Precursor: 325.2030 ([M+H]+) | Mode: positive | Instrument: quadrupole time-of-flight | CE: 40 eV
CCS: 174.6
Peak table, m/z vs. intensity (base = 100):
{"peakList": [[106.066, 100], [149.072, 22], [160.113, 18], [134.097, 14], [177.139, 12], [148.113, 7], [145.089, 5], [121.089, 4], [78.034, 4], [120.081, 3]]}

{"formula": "C19H24N4O", "smiles": "c1cccc2c1N(C)CC(C)N(C(=O)NC(C)c1ccccn1)C2"}
